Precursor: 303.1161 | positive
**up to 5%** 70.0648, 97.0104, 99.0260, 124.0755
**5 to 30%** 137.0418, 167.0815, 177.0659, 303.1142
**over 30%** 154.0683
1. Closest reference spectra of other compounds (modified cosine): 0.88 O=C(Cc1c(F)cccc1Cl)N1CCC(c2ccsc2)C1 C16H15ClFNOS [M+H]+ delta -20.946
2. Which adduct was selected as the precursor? [M+H]+
3. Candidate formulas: C16H18N2O2S (-0.2 ppm), C15H20ClFO3 (+1.1 ppm), C11H19ClN6S (+2.6 ppm), C10H24Cl2N4S (-3.5 ppm), C13H19FN2O3S (-4.0 ppm); 25 CHNOPSFCl formulas within 5 ppm
4. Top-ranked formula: C16H18N2O2S
5. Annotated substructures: methoxy, urea, benzene ring, thiophene
6. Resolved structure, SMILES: COc1cccc(NC(=O)NCC2(c3cccs3)CC2)c1
7. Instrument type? Orbitrap ID-X
8. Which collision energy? NCE 20
